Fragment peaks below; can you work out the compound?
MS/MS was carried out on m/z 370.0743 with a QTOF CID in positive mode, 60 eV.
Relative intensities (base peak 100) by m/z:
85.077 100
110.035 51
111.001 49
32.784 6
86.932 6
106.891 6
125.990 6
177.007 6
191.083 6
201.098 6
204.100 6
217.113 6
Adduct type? [M+H]+. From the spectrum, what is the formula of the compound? C14H16ClN5O3S. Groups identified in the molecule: sulfonamide, urea, benzene ring, piperazine, pyrazole, aryl chloride. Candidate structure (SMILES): O=C(Nc1cn[nH]c1)N1CCN(S(=O)(=O)c2ccccc2Cl)CC1.
